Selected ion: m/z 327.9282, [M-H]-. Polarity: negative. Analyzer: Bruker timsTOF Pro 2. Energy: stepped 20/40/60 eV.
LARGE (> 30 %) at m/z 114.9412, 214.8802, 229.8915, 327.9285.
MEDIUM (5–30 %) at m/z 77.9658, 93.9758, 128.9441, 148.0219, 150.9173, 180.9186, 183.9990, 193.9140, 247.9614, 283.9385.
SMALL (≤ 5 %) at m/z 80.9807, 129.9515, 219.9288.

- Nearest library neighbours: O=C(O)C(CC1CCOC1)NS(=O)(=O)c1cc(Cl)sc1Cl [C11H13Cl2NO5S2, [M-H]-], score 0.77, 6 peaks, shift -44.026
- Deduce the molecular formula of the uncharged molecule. C9H9Cl2NO4S2
- Major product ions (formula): 283.9385 C8H8Cl2NO2S2-; 229.8915 C4H2Cl2NO2S2-; 214.8802 C4HCl2O2S2-; 193.9140 C4HClNO2S2-; 180.9186 C4H2ClO2S2-; 150.9173 C4HCl2S-; 114.9412 C4ClS-; 77.9658 NO2S-
- Elucidated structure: O=C(O)C1CC(NS(=O)(=O)c2cc(Cl)sc2Cl)C1
- What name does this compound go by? 3-(2,5-dichlorothiophene-3-sulfonamido)cyclobutane-1-carboxylic acid
